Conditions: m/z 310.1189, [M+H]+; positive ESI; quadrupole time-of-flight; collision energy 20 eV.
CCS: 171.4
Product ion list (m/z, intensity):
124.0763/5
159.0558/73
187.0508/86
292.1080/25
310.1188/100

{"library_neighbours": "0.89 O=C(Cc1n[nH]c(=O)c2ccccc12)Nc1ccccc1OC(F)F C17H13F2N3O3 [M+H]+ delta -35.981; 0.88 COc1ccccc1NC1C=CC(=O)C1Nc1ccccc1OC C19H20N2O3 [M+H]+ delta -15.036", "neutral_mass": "309.1113", "formula": "C17H15N3O3", "precursor_ion": "C17H16N3O3+", "smiles": "COc1ccc(NC(=O)Cc2n[nH]c(=O)c3ccccc23)cc1"}
